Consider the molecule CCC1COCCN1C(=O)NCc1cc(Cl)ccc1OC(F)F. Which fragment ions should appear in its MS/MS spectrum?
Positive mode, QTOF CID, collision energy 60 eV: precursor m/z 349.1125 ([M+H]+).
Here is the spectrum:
peaks = [(70.030,261,"C3H4NO+"),(72.045,56,"C3H6NO+"),(77.039,97),(88.040,99,"C3H6NO2+"),(107.030,217),(108.037,144),(113.016,65),(116.108,111,"C6H14NO+"),(116.991,86),(125.016,55),(141.011,371),(143.006,999,"C7H5ClF+")]
Ion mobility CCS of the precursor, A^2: 176.5
